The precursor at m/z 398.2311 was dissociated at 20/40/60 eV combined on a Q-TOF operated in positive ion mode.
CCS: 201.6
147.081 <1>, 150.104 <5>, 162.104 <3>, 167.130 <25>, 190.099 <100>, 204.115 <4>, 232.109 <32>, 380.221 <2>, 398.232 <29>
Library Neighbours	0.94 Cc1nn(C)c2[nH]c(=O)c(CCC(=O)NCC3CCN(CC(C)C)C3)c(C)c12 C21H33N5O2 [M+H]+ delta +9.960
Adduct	[M+H]+
Candidate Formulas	C20H27N7O2 (+3.0 ppm), C17H28F5N5 (-6.7 ppm), C25H27N5 (-7.1 ppm), C22H28FN5O (-10.0 ppm); 53 CHNOPSFCl formulas within 10 ppm
Formula	C20H27N7O2
Smiles	Cc1cc(CNC(=O)CCc2c(C)c3c(C)nn(C)c3[nH]c2=O)nc(N(C)C)n1
